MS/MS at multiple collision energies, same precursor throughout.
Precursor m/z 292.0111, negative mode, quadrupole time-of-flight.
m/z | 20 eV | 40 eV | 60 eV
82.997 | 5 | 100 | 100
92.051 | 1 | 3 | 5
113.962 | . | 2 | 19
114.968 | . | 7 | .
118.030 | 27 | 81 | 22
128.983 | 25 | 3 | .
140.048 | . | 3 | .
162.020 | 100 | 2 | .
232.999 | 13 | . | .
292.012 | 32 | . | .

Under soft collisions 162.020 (C8H4NO3-) leads; under hard collisions 82.997 (C4H3S-) leads.
{"adduct": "[M-H]-", "formula": "C13H11NO3S2", "smiles": "c1(NC(=O)c2sccc2SC)ccc(C(=O)O)cc1", "name": "4-[3-(methylsulfanyl)thiophene-2-amido]benzoic acid"}
